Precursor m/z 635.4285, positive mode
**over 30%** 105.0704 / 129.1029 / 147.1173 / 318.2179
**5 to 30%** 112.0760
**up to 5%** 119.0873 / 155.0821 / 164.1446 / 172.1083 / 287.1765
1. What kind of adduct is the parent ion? [2M+H]+
2. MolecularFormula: C18H27N3O2
3. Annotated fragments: 318.2179 C18H28N3O2+; 147.1173 C11H15+; 129.1029 C6H13N2O+
4. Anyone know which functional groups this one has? lactam, urea, benzene ring
5. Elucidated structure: CC(C)Cc1ccccc1CNC(=O)NC1CCC(=O)N(C)C1
6. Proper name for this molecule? 1-(1-methyl-6-oxopiperidin-3-yl)-3-{[2-(2-methylpropyl)phenyl]methyl}urea
7. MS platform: Bruker timsTOF Pro 2
8. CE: 40 eV
9. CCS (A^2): 247.3
